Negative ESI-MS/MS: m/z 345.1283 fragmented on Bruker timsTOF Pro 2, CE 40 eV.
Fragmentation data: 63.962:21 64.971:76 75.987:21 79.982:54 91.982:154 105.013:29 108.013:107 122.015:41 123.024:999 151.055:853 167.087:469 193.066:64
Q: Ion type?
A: [M-H]-
Q: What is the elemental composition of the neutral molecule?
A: C18H22N2O3S
Q: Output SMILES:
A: c1ccc(-c2ccc(CC(=O)NCCNS(=O)(=O)CC)cc2)cc1
Q: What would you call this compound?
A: 2-{[1,1'-biphenyl]-4-yl}-N-(2-ethanesulfonamidoethyl)acetamide
